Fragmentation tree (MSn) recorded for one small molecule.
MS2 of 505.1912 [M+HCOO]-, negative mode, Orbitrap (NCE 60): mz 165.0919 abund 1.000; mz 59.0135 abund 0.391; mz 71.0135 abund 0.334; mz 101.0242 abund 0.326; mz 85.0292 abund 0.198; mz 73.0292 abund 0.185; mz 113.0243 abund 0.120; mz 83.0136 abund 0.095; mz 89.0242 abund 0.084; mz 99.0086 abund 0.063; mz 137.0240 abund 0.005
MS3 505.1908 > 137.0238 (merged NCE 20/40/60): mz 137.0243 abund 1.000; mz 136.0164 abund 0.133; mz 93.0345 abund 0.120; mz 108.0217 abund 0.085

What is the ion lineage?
C22H33O13- -(C15H28O10)-> C7H5O3-
Anyone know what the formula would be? C21H32O11
Q: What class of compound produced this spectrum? Fatty acyl glycosides
Natural-product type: Shikimates and Phenylpropanoids > Phenylethanoids (C6-C2)
Elucidated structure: CC(CCc1ccc(O)cc1)OC1OC(COC2OCC(O)(CO)C2O)C(O)C(O)C1O
